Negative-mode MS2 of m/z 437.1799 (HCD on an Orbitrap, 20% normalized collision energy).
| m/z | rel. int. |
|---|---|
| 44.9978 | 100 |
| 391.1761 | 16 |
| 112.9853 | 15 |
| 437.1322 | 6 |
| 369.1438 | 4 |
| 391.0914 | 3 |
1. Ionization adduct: [M+HCOO]-
2. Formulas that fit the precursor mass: C20H23F3N4O (-1.8 ppm), C14H31ClF2N4O2S (-1.9 ppm), C20H29ClN4S (+4.0 ppm), C12H25ClN10O3 (+4.4 ppm); 48 CHNOPSFCl formulas within 5 ppm
3. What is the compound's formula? C20H23F3N4O
4. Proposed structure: O=C(c1ccc(C(F)(F)F)cc1N1CCCC1)N1CCC(c2cn[nH]c2)CC1
